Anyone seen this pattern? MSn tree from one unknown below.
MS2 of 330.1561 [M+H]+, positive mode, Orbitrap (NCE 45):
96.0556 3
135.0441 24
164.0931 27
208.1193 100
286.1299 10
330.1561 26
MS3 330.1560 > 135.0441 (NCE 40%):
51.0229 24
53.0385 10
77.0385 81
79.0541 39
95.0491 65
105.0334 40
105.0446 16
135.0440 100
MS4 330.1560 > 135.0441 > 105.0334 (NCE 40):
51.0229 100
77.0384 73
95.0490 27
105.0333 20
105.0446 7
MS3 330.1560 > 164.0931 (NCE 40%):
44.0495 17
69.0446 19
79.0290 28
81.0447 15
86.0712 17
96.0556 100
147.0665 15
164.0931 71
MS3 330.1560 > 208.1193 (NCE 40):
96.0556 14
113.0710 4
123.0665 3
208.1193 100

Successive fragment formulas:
C16H20N5O3+ -(C8H13N5O)-> C8H7O2+ -(CH2O)-> C7H5O+
C16H20N5O3+ -(C9H10O3)-> C7H10N5+
C16H20N5O3+ -(C7H6O2)-> C9H14N5O+
What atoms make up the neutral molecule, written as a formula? C16H19N5O3. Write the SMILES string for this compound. Nc1nc(N2CCOCC2)nc(N)c1Cc1ccc2c(c1)OCO2.
